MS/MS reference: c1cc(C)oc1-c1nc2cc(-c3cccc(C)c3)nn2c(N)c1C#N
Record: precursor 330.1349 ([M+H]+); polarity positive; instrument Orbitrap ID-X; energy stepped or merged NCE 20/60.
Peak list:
m/z 330.135 → 100 C19H16N5O+; 91.054 → 33 C7H7+; 65.038 → 8 C5H5+; 157.076 → 6; 171.067 → 4; 287.118 → 3; 43.018 → 3; 286.110 → 2 C17H12N5+; 109.064 → 2; 157.039 → 2.
